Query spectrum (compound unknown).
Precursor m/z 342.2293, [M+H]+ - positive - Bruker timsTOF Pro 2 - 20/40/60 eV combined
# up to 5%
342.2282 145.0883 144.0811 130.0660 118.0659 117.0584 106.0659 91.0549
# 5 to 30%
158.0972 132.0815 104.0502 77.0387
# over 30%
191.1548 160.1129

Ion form [M+H]+; neutral M computed as 342.2293 - 1.0073 = 341.2220.
My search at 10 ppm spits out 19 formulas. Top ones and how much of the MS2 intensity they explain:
C19H27N5O +1.4 ppm, 99%
C16H28FN5O2 -2.0 ppm, 92%
C17H32N3O2P -3.5 ppm, 91%
Formula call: C19H27N5O | +1.4 ppm | RDBE 9
Top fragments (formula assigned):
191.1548 C12H19N2+, loss of C7H9N3O
160.1129 C11H14N+, loss of C8H14N4O
158.0972 C11H12N+, loss of C8H16N4O
132.0815 C9H10N+, loss of C10H18N4O
104.0502 C7H6N+, loss of C12H22N4O
Candidate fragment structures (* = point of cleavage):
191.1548 *N(C)C1CCCN(c2ccccc2)C1
160.1129 *C1CCCN(c2ccccc2)C1
158.0972 *C1CCCN(c2ccccc2)C1
Our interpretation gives 1-methyl-1-(1-phenylpiperidin-3-yl)-3-[1-(propan-2-yl)-1H-pyrazol-4-yl]urea (C19H27N5O): N1(c2ccccc2)CCCC(N(C)C(=O)Nc2cnn(C(C)C)c2)C1
A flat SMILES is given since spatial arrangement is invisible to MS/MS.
